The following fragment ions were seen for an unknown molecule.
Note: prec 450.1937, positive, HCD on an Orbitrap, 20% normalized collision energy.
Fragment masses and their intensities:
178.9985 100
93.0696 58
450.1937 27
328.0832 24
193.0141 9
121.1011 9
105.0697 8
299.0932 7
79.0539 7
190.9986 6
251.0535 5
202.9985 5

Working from [M+H]+: M = 450.1937 - 1.0073 = 449.1864 Da.
Q: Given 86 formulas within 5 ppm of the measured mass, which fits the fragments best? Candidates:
C24H32FNO2S2 +1.3 ppm, 100%
C16H28FN7O5S +1.7 ppm, 100%
C20H28F4N3O2P +2.0 ppm, 100%
C27H31NOS2 +3.8 ppm, 100%
Parsimony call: C27H31NOS2 (+3.8 ppm, RDBE 13) beats C24H32FNO2S2, which covers the fragments equally but needs more heteroatom kinds.
Annotated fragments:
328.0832 C18H18NOS2+, loss of C9H14
178.9985 C9H7S2+, loss of C18H25NO
121.1011 C9H13+, loss of C18H19NOS2
105.0697 C8H9+, loss of C19H23NOS2
93.0696 C7H9+, loss of C20H23NOS2
79.0539 C6H7+, loss of C21H25NOS2
Putative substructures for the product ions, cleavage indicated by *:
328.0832 *N(CC)Cc1cccc(OCc2cc(-c3ccsc3)cs2)c1
178.9985 *Cc1cc(-c2ccsc2)cs1
121.1011 *CC=CC#CC(C)(C)C
105.0697 *C=CC#CC(C)(C)C
Identify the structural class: Organoheterocyclic compounds > Bi- and oligothiophenes
Everything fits CCN(CC=CC#CC(C)(C)C)Cc1cccc(OCc2cc(-c3ccsc3)cs2)c1, a C27H31NOS2 molecule.
